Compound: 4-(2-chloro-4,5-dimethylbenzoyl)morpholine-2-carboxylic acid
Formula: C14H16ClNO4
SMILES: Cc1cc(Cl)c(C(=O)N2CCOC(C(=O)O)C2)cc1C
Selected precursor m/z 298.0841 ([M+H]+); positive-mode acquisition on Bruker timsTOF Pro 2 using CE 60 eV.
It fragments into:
77.0398 | 64 C6H5+
102.0473 | 9 C8H6+
103.0551 | 100 C8H7+
104.0626 | 49 C8H8+
137.0162 | 3 C8H6Cl+
139.0315 | 65 C8H8Cl+
167.0263 | 36 C9H8ClO+
Collision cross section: 163.4
